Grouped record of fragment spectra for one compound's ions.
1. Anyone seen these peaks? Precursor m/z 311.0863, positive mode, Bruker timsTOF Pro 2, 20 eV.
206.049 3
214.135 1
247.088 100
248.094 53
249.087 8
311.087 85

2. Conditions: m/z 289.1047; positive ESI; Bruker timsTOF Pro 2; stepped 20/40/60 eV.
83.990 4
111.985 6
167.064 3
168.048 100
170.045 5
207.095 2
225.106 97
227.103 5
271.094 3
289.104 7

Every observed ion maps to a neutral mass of 288.0971 from 311.0863 as [M+Na]+, 288.0974 from 289.1047 as [M+H]+.
1. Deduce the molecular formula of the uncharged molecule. C12H20N2O2S2
2. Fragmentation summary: from the [M+H]+ precursor, 225.106 C11H17N2OS+, 168.048 C8H10NOS+, 111.985 C4H2NOS+, 83.990 C3H2NS+
3. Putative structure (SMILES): CC(CNC(=O)c1csc(C(C)(C)C)n1)S(C)=O
